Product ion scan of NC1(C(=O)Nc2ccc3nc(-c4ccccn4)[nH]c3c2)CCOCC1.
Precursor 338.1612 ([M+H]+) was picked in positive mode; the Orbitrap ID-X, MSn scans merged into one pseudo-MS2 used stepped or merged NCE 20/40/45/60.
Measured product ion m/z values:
Intermediate [5–30 %]: [174.115; 291.124; 175.123; 106.065; 148.099; 263.129; 195.079]
Dominant [> 30 %]: [176.131; 338.159; 147.092; 237.077; 293.140]
